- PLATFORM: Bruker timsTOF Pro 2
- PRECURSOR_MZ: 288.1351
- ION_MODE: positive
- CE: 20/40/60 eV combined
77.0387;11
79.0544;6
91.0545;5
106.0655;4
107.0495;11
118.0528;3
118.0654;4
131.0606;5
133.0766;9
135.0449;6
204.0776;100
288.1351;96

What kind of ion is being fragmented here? [M+H]+
Possible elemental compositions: C12H24ClF2NS (-2.7 ppm), C15H17N3O3 (+2.9 ppm), C13H14FN7 (-5.7 ppm); 28 CHNOPSFCl formulas within 10 ppm
Proposed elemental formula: C15H17N3O3
Hallmark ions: 77.0387 = phenyl
Propose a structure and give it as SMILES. Cc1cc(C(=O)OCC2CCCO2)ccc1-n1cncn1
